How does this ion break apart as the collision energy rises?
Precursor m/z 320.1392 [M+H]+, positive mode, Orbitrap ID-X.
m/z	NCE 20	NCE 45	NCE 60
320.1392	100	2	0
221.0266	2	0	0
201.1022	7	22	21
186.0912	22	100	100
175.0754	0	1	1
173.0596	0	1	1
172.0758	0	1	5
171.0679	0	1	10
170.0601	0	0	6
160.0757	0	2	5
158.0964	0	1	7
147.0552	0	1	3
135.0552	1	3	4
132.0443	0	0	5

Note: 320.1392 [C19H18N3O2+] is the top peak at low CE, replaced by 186.0912 [C12H12NO+] once the energy is high.
- Annotated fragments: 201.1022 C12H13N2O+, 186.0912 C12H12NO+, 171.0679 C11H9NO+
- Deduce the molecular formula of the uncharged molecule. C19H17N3O2
- Connectivity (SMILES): C1CCC(c2nc3ccccc3o2)CN1c1nc2ccccc2o1
